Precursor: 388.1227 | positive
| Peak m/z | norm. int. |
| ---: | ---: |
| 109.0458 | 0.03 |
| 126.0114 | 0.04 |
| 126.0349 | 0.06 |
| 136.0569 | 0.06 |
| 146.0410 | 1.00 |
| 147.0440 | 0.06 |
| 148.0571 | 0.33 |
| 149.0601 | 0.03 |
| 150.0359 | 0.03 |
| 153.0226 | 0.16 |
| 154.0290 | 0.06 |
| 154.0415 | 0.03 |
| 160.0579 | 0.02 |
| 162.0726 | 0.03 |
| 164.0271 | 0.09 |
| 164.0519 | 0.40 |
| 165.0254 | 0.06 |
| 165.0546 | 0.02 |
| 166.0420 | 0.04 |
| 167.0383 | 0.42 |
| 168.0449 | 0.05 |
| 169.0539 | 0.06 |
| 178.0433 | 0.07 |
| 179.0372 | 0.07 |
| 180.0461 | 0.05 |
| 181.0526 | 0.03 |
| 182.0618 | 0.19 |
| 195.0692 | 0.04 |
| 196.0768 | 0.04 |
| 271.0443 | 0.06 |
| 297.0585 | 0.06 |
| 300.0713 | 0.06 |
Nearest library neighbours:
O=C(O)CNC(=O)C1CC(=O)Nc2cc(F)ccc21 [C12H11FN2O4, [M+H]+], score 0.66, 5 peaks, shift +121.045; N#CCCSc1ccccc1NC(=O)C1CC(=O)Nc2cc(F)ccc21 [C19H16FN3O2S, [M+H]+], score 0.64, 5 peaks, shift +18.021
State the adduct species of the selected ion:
[M+H]+
Formula:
C20H19ClFN3O2
Which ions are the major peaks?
164.0519 C9H7FNO+, 148.0571 C9H7FN+, 146.0410 C9H5FN+
What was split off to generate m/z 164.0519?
C11H13ClN2O
Give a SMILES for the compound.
CN1CCCN(C(=O)C2CC(=O)Nc3cc(F)ccc32)c2cc(Cl)ccc21
Which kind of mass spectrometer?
Bruker timsTOF Pro 2
CE:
60 eV
CCS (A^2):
178.6
